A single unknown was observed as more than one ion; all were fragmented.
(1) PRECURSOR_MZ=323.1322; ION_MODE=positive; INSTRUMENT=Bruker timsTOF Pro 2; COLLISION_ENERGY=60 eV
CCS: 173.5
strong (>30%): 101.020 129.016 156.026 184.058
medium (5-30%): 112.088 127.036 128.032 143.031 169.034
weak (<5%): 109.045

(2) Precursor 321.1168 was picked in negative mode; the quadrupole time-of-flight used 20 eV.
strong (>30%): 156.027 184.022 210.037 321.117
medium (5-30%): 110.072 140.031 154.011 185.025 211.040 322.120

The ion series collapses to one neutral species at 322.1249 from 323.1322 as [M+H]+; 322.1241 from 321.1168 as [M-H]-.
FORMULA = C15H16F2N4O2
FRAGMENTS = from the [M-H]- precursor, 210.037 C10H6F2NO2-; 184.022 C8H4F2NO2-; 156.027 C7H4F2NO-; 154.011 C7H2F2NO-; 110.072 C5H8N3-
SMILES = Cc1cc(NC(=O)CN2CCOc3cc(F)c(F)cc32)n(C)n1
